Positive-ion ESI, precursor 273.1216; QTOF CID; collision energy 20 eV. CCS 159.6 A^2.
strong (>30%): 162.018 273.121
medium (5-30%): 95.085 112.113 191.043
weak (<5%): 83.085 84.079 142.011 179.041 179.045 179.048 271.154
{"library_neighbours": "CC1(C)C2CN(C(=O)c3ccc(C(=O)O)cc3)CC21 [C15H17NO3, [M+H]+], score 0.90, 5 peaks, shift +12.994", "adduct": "[M+H-H2O]+", "formula": "C13H17F3N2O2", "fragments": "191.043 C7H6F3N2O+, 162.018 C6H3F3NO+, 112.113 C7H14N+, 95.085 C7H11+", "groups": "amide; alcohol; trifluoromethyl", "smiles": "O=C(NCC1(CCO)CCC1)c1ccc(C(F)(F)F)[nH]1", "name": "N-{[1-(2-hydroxyethyl)cyclobutyl]methyl}-5-(trifluoromethyl)-1H-pyrrole-2-carboxamide"}
